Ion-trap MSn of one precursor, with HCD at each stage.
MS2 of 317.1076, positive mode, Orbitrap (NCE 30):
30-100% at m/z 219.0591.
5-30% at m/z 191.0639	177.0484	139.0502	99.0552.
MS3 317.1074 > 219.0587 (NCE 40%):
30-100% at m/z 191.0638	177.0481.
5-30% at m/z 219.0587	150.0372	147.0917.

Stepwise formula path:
C15H17N4O2S+ -(C4H6N2O)-> C11H11N2OS+
{"adduct": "[M+H]+", "formula": "C15H16N4O2S", "smiles": "Cc1cc(NC(=O)CSc2nc3cc(C)c(C)cc3[nH]2)no1"}
